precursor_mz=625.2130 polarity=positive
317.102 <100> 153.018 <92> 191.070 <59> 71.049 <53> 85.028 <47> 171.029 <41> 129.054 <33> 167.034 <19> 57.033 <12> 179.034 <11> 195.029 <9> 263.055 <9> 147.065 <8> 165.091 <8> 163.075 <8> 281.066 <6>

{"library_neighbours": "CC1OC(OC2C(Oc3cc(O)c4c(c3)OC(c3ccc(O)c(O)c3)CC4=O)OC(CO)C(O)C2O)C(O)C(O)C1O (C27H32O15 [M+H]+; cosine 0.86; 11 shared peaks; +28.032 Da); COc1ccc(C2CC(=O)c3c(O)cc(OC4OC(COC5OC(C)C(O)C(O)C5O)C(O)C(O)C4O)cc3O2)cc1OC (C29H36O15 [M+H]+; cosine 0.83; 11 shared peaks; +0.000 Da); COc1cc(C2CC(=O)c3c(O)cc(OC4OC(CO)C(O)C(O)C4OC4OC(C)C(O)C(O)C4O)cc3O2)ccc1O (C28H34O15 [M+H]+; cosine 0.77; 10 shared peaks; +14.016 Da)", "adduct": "[M+H]+", "neutral_mass": "624.2054", "formula": "C29H36O15", "precursor_ion": "C29H37O15+", "fragments": "317.102 C17H17O6+; 191.070 C11H11O3+; 153.018 C7H5O4+; 85.028 C4H5O2+; 71.049 C4H7O+", "smiles": "COc1ccc(C=CC(=O)c2c(O)cc(OC3OC(COC4OC(C)C(O)C(O)C4O)C(O)C(O)C3O)cc2OC)cc1O", "name": "Hesperidin methylchalcone", "instrument": "Orbitrap ID-X", "collision_energy": "merged NCE 15/20/60"}
